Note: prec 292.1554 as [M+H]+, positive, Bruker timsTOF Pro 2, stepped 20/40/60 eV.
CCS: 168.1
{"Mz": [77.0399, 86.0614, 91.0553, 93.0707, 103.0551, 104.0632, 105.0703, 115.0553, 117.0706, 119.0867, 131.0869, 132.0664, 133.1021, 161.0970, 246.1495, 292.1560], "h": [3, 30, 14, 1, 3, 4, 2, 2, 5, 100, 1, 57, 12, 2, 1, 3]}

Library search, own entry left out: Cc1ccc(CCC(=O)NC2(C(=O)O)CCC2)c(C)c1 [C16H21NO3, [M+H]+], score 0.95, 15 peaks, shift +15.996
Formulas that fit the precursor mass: C16H21NO4 (+3.7 ppm), C14H23F2NOS (+4.4 ppm), C11H19F2N5O2 (-8.8 ppm); 18 CHNOPSFCl formulas within 10 ppm
Molecular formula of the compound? C16H21NO4
Assign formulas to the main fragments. 133.1021 C10H13+; 132.0664 C5H10NO3+; 119.0867 C9H11+; 91.0553 C7H7+; 86.0614 C4H8NO+
Neutral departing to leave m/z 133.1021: C6H9NO4
Anything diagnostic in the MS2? 91.0553 = benzyl/tropylium, 77.0399 = phenyl
Q: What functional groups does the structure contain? carboxylic acid, amide, benzene ring, morpholine
Which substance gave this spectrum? 4-[3-(2,4-dimethylphenyl)propanoyl]morpholine-3-carboxylic acid
Annotated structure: Cc1ccc(CCC(=O)N2CCOCC2C(=O)O)c(C)c1
